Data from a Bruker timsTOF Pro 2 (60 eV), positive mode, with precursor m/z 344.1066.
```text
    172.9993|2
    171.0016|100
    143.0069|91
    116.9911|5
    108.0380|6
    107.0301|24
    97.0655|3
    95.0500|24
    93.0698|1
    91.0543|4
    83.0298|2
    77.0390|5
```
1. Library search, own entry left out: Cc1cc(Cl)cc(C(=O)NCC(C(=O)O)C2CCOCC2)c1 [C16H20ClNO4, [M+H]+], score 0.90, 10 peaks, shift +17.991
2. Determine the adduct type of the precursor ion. [M+H]+
3. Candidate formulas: C10H23ClN5O2PS (-1.6 ppm), C16H19ClFNO4 (+1.9 ppm), C14H18FN3O4S (-2.6 ppm); 76 CHNOPSFCl formulas within 10 ppm
4. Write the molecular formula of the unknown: C16H19ClFNO4
5. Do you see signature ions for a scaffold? 77.0390 = phenyl
6. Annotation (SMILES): Cc1cc(C(=O)NCC(C(=O)O)C2CCOCC2)c(Cl)cc1F
7. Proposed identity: 3-[(2-chloro-4-fluoro-5-methylphenyl)formamido]-2-(oxan-4-yl)propanoic acid
